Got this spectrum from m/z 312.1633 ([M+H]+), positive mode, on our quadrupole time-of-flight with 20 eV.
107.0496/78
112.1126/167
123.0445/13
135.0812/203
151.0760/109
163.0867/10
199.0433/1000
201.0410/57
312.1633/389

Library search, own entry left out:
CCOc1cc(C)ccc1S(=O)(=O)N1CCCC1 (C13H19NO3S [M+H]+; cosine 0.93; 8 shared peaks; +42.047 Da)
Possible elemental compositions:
C16H25NO3S (+1.6 ppm), C12H25NO8 (-6.4 ppm), C14H24F3NOS (+9.5 ppm); 24 CHNOPSFCl formulas within 10 ppm
Assigned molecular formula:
C16H25NO3S
Can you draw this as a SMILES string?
CCOc1cc(C)ccc1S(=O)(=O)N1CC(C)CC(C)C1
